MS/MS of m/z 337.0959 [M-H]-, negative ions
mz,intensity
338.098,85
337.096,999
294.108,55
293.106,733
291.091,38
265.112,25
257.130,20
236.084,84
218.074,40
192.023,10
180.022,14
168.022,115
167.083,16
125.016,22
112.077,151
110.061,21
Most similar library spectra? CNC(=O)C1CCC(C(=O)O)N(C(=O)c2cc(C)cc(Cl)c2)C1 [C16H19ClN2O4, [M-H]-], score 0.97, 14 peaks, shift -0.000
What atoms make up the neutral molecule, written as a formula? C16H19ClN2O4
Assigned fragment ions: 293.106 C15H18ClN2O2-, 236.084 C13H15ClNO-, 218.074 C13H13ClN-, 168.022 C8H7ClNO-, 112.077 C6H10NO-
Precursor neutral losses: CO2 (carbon dioxide) to 293.106
Substructures: carboxylic acid; amide; benzene ring; piperidine; aryl chloride
Structural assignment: CNC(=O)C1CCC(C(=O)O)N(C(=O)c2cccc(Cl)c2C)C1
Instrument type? Bruker timsTOF Pro 2
CE: stepped 20/40/60 eV
CCS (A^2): 177.8
